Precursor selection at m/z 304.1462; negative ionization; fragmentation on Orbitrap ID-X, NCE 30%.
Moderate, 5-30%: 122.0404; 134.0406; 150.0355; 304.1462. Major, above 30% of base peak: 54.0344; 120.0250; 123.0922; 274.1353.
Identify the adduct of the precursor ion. [M-H]-. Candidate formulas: C11H21ClFN7 (+1.2 ppm), C16H20FN3O2 (-1.6 ppm), C9H20FN9S (-3.8 ppm); 13 CHNOPSFCl formulas within 5 ppm. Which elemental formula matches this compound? C16H20FN3O2. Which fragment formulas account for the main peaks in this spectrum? 274.1353 C15H17FN3O-, 134.0406 C8H5FN-, 123.0922 C7H11N2-, 122.0404 C7H5FN-, 120.0250 C7H3FN-. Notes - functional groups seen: amide; alcohol; benzene ring; pyrazole; aryl fluoride. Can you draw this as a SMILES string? c1(C(CO)NC(=O)c2cc(C(C)C)nn2C)ccc(F)cc1.
